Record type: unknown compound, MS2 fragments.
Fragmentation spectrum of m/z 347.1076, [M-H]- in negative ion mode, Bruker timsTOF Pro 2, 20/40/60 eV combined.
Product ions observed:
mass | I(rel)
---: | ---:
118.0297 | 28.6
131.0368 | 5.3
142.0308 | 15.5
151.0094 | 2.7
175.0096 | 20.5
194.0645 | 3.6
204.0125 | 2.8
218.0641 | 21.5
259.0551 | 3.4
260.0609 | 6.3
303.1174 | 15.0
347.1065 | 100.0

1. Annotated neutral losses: CO2 (carbon dioxide) to 303.1174
2. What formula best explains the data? C17H20N2O4S
3. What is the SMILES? CC(C)Oc1ccc(-c2nc(C(=O)NC(C)(C)C(=O)O)cs2)cc1
